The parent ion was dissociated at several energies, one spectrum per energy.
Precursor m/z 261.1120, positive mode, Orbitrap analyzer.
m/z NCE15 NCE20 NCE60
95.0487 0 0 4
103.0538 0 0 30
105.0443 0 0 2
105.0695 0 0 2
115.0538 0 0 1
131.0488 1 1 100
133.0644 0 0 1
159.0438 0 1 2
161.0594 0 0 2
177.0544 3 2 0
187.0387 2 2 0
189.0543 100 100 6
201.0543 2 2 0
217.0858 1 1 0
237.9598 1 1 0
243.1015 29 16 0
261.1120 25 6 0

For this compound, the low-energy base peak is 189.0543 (C11H9O3+) and the high-energy base peak is 131.0488 (C9H7O+).
adduct	[M+H]+
fragments	243.1015 C15H15O3+, 189.0543 C11H9O3+, 131.0488 C9H7O+, 103.0538 C8H7+
formula	C15H16O4
smiles	COc1ccc2ccc(=O)oc2c1CC1OC1(C)C
name	Meranzin
